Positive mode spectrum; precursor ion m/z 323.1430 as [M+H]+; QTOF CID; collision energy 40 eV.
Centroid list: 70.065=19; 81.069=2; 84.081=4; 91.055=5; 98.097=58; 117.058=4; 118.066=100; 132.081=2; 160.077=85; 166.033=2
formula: C16H22N2O3S
name: 1-[6-(azepane-1-sulfonyl)-2,3-dihydro-1H-indol-1-yl]ethan-1-one
smiles: CC(=O)N1CCc2ccc(S(=O)(=O)N3CCCCCC3)cc21
